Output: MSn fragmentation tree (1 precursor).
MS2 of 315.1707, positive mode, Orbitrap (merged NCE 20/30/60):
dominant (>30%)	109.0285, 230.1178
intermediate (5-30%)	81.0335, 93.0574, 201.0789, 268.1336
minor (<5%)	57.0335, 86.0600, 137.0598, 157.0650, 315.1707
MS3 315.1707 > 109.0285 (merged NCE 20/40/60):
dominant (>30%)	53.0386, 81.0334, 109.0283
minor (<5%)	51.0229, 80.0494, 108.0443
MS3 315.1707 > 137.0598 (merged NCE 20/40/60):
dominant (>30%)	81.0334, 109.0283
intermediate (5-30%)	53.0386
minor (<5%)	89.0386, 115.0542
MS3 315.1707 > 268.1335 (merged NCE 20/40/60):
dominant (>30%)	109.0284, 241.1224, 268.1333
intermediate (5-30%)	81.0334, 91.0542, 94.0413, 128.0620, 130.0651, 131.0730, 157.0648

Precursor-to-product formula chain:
C18H23N2O3+ -(C12H18N2O)-> C6H5O2+
C18H23N2O3+ -(C10H14N2O)-> C8H9O2+
C18H23N2O3+ -(CH5NO)-> C17H18NO2+
Q: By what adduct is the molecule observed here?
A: [M+H]+
Q: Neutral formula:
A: C18H22N2O3
Q: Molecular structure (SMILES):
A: CCOc1ccc(Oc2ccc(NC(=O)C(C)CN)cc2)cc1
